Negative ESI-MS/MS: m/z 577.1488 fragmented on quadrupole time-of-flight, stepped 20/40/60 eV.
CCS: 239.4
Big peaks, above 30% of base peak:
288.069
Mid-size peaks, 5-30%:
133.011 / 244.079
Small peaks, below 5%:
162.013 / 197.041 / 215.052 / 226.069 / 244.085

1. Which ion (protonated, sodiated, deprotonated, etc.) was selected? [2M-H]-
2. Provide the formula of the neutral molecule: C15H15NO3S
3. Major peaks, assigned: 288.069 C15H14NO3S-, 244.079 C14H14NOS-, 133.011 C8H5S-
4. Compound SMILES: O=C(O)C1CCN(C(=O)c2csc3ccccc23)CC1
5. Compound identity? 1-(1-benzothiophene-3-carbonyl)piperidine-4-carboxylic acid
